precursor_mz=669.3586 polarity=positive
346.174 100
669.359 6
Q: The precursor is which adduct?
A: [2M+Na]+
Q: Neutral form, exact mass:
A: 323.1845
Q: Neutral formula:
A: C16H25N3O4
Q: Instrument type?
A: Bruker timsTOF Pro 2
Q: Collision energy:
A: 20 eV
Q: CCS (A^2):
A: 259.5
